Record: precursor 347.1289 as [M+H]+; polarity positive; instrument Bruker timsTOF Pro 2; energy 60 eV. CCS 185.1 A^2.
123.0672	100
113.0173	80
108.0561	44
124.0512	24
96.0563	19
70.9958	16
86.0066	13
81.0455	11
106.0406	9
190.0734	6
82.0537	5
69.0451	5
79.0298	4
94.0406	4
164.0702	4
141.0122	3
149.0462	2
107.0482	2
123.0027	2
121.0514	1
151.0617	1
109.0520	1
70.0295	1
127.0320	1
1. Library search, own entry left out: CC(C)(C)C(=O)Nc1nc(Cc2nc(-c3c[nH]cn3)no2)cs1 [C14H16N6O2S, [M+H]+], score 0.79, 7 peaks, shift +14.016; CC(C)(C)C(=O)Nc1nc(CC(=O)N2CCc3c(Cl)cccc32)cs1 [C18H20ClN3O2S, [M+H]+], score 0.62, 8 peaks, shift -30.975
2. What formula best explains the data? C15H18N6O2S
3. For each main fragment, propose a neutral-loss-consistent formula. 123.0672 C5H7N4+; 113.0173 C4H5N2S+; 86.0066 C3H4NS+; 82.0537 C4H6N2+; 81.0455 C4H5N2+
4. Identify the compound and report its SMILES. Cn1nccc1-c1noc(Cc2csc(NC(=O)C(C)(C)C)n2)n1
